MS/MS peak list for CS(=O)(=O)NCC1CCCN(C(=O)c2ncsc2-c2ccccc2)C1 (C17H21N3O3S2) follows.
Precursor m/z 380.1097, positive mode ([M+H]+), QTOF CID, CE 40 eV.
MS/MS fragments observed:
BIG PEAKS, > 30 %: 188.0169
MID-SIZE PEAKS, 5–30 %: 133.0106 160.0216
SMALL PEAKS, ≤ 5 %: 161.0059
CCS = 248.6
